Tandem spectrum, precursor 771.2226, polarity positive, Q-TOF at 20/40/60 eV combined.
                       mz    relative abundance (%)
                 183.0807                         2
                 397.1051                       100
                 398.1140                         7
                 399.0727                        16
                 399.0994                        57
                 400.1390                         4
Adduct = [2M+Na]+
Formula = C17H24Cl2N2O3
Groups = amide, alcohol, tertiary amine, benzene ring, piperazine, aryl chloride
Smiles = CC1CN(C(=O)CCOc2ccc(Cl)cc2Cl)CC(C)N1CCO
